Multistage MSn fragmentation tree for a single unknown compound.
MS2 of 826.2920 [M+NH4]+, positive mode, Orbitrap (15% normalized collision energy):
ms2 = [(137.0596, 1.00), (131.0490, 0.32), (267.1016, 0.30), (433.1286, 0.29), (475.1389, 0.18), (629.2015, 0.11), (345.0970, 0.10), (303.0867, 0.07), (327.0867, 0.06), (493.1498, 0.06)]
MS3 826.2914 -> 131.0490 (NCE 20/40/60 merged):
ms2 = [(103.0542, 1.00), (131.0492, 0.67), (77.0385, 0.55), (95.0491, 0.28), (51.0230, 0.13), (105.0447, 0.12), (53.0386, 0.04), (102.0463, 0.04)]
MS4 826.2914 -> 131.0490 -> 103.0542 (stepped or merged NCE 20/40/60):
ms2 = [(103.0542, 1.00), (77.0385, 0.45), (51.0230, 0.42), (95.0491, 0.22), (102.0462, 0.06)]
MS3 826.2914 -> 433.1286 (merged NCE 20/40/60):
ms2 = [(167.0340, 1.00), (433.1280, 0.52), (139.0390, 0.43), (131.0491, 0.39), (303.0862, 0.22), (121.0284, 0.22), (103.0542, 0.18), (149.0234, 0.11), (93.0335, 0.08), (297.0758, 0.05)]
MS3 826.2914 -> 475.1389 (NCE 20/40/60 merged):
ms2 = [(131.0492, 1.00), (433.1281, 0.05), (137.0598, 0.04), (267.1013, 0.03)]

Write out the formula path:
C41H48NO17+ -(C32H41NO16)-> C9H7O+ -(CO)-> C8H7+
C41H48NO17+ -(C16H27NO10)-> C25H21O7+
C41H48NO17+ -(C14H25NO9)-> C27H23O8+
1. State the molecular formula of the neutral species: C41H44O17
2. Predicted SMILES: O=C(C=Cc1ccccc1)OCC=C1C(OC2OC(CO)C(O)C(O)C2O)OC=C(C(=O)OCCc2ccc(O)c(O)c2)C1CC(=O)OCCc1ccc(O)c(O)c1
